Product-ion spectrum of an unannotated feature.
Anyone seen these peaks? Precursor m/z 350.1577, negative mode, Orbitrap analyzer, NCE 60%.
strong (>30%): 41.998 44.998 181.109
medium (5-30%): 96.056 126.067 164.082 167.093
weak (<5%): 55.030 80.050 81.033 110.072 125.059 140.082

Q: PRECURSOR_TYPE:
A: [M+HCOO]-
Q: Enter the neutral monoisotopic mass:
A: 305.1600
Q: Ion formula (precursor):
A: C14H20N7O4-
Q: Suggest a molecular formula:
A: C13H19N7O2
Q: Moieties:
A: methoxy; urea; pyrazole
Q: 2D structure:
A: c1(NC(=O)NC2CCc3nc(COC)nn3C2)cnn(C)c1
